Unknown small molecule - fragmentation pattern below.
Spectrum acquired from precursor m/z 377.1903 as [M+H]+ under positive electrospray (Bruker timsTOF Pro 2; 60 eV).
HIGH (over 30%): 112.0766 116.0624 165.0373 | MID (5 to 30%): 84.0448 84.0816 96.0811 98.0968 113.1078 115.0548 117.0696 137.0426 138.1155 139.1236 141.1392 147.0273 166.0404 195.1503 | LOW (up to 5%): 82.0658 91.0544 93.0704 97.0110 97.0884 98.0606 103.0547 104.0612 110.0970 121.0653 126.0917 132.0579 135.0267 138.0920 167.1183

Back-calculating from [M+H]+, 377.1903 - 1.0073 yields a neutral mass of 376.1830 Da.
We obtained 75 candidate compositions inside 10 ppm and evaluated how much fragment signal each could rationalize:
C17H29FN2O4S -0.5 ppm, 90%
C13H28N8OS2 +0.7 ppm, 90%
C20H28N2O3S +2.6 ppm, 95%
C12H24N8O6 +3.0 ppm, 91%
C15H29ClN6OS +4.8 ppm, 90%
With C20H28N2O3S, the peak at m/z 97.0110 becomes C5H5S+; with C12H24N8O6 it stays unassigned.
Formula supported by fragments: C20H28N2O3S, +2.6 ppm, RDBE 8.
Diagnostic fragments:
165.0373 C9H9OS+, loss of C11H20N2O2
141.1392 C8H17N2+, loss of C12H12O3S
116.0624 C9H8+, loss of C11H21N2O3S
112.0766 C6H10NO+, loss of C14H19NO2S
98.0968 C6H12N+, loss of C14H17NO3S
Fragment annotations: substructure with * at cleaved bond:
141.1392 *N1CCCN2CCCC2C1
116.0624 *c1ccc2c(c1)CCC2
Our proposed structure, c1c(S(=O)(=O)CCC(=O)N2CCCN3CCCC3C2)ccc2c1CCC2, matches the formula C20H28N2O3S.
A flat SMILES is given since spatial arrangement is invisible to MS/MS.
